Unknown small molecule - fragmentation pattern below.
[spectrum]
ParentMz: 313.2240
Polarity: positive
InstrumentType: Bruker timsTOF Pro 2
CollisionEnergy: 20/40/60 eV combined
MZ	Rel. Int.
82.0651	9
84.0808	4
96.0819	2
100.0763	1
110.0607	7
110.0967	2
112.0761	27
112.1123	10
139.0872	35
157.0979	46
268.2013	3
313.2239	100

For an [M+H]+ ion, the uncharged species has mass 313.2240 - 1.0073 = 312.2167 Da.
Filtering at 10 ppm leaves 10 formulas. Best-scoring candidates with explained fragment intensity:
C15H28N4O3 +1.9 ppm, 98%
C9H29N8O2P +5.2 ppm, 12%
C13H25FN8 -6.1 ppm, 17%
C13H27F3N4O +9.7 ppm, 12%
A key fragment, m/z 157.0979, matches C7H13N2O2+ derived from C15H28N4O3 and has no counterpart in C13H25FN8.
Taking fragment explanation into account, C15H28N4O3 ranks highest (+1.9 ppm; RDBE 4).
With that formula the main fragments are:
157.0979 C7H13N2O2+, loss of C8H16N2O
139.0872 C7H11N2O+, loss of C8H18N2O2
112.1123 C7H14N+, loss of C8H15N3O3
112.0761 C6H10NO+, loss of C9H19N3O2
110.0607 C6H8NO+, loss of C9H21N3O2
84.0808 C5H10N+, loss of C10H19N3O3; tetrahydropyridinium (piperidine type)
82.0651 C5H8N+, loss of C10H21N3O3
Possible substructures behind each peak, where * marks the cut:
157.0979 *CN1CCCC(O)(C(N)=O)C1
112.1123 *C1CCN(CC)CC1
112.0761 *CN1CCCC(*)(O)C1
110.0607 *CN1CCCC(*)(O)C1
This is 1-{[(1-ethylpiperidin-4-yl)carbamoyl]methyl}-3-hydroxypiperidine-3-carboxamide (C15H28N4O3): CCN1CCC(NC(=O)CN2CCCC(O)(C(N)=O)C2)CC1
